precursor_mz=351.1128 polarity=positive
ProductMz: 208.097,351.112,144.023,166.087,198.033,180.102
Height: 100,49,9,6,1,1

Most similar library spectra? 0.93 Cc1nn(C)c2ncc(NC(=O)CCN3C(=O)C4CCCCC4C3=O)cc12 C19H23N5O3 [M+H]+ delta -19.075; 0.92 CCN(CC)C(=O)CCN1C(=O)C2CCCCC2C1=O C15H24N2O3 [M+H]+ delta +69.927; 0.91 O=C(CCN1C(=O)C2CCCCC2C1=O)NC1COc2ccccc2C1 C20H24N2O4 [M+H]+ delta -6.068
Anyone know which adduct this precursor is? [M+H]+
Elemental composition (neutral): C15H18N4O4S
Ring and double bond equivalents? 9
Compound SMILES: NC(=O)c1cnc(NC(=O)CCN2C(=O)C3CCCCC3C2=O)s1
Common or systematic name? 2-[3-(1,3-dioxo-octahydro-1H-isoindol-2-yl)propanamido]-1,3-thiazole-5-carboxamide
Which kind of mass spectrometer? Bruker timsTOF Pro 2
CE: 20 eV
Collision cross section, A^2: 183.0
